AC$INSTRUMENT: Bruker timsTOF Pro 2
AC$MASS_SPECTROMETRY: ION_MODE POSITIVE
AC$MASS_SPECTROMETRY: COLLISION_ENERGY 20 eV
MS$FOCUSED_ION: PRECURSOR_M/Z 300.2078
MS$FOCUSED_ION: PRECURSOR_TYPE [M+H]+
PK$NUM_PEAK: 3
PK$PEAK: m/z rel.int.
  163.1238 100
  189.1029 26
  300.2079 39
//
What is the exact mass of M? 299.1998
Assigned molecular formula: C18H25N3O
What's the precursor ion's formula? C18H26N3O+
Top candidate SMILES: Cc1cccc(C2CCCN2C(=O)NC2CC3CCC2C3)n1
